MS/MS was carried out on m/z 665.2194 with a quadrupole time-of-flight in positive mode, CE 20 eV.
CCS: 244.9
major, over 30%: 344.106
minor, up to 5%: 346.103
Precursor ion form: [2M+Na]+
Give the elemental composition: C15H19N3O3S
